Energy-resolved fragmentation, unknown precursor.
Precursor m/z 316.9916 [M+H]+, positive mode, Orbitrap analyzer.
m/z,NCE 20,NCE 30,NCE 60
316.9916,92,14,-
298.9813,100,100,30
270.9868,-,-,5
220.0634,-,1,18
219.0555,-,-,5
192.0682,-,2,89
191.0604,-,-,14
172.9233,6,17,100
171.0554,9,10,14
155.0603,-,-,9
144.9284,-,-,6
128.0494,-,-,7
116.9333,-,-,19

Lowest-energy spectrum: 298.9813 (C14H8BrN2O+) on top. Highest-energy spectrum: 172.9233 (C5H2BrO2+) on top.
Fragments	298.9813 C14H8BrN2O+, 220.0634 C14H8N2O+, 192.0682 C13H8N2+, 191.0604 C13H7N2+, 172.9233 C5H2BrO2+, 171.0554 C10H7N2O+, 116.9333 C3H2Br+
Formula	C14H9BrN2O2
Smiles	O=C(Nc1cccc2cccnc12)c1ccc(Br)o1
